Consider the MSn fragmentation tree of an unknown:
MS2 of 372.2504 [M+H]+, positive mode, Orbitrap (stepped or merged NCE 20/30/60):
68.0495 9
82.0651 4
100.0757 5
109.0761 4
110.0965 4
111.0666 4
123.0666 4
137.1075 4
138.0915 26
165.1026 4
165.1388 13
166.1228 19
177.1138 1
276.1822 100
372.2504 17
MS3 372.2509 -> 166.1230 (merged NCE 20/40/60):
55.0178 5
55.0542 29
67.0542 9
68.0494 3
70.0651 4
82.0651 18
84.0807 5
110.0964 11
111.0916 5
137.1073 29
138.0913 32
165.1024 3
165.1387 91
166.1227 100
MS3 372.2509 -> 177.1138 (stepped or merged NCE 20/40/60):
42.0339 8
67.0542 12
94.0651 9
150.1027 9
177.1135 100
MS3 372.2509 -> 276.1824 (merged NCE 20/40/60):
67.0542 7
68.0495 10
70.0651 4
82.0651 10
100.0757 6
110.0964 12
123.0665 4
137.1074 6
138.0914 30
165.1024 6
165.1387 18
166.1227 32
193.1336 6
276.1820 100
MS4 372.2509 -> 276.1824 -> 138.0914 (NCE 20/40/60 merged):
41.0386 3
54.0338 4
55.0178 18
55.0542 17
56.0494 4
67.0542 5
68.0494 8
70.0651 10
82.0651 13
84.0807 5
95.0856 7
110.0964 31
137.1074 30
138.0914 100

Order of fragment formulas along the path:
C19H30N7O+ -(C9H14N6)-> C10H16NO+
C19H30N7O+ -(C10H17N3O)-> C9H13N4+
C19H30N7O+ -(C5H8N2)-> C14H22N5O+ -(C6H10N4)-> C8H12NO+
{"formula": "C19H29N7O", "smiles": "Cc1cc(C)n(Cc2nnc(N3CCC(N4CCCCC4=O)CC3)n2C)n1", "name": "1'-{5-[(3,5-dimethyl-1H-pyrazol-1-yl)methyl]-4-methyl-4H-1,2,4-triazol-3-yl}-[1,4'-bipiperidin]-2-one"}
